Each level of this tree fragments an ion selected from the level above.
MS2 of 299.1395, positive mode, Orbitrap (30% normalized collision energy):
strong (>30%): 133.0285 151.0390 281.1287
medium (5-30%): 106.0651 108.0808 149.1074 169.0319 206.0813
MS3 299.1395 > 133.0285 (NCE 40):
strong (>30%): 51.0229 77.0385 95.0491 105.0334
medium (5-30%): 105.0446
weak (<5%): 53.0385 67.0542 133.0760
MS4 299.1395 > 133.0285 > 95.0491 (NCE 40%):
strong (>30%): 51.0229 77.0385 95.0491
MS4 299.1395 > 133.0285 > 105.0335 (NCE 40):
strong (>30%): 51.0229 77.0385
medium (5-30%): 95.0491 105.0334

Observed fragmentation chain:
C17H19N2O3+ -(C9H14N2O)-> C8H5O2+ -(CO)-> C7H5O+
ADDUCT	[M+H]+
FORMULA	C17H18N2O3
SMILES	O=C(O)c1cccc2c1OCCN(CCc1cccnc1)C2
